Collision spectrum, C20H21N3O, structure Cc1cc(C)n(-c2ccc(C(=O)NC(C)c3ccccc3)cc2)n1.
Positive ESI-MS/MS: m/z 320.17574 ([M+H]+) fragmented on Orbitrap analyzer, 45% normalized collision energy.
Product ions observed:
large: [91.05398, 105.06964, 173.10725, 216.11310, 320.17546]
medium: [132.08061, 172.09949, 199.08628]
